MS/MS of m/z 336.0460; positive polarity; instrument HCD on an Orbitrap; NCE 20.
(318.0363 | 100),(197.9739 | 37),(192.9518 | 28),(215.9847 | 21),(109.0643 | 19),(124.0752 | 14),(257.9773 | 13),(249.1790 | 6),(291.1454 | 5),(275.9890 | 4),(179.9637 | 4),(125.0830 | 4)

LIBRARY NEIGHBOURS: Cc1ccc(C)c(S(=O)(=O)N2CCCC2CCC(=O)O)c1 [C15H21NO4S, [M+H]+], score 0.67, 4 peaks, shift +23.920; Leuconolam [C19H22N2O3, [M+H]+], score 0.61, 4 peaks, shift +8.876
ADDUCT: [M+H]+
NEUTRAL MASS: 335.0394
FORMULA: C13H15ClFNO4S
SMILES: O=C(O)CCC1CCCN1S(=O)(=O)c1cc(F)ccc1Cl
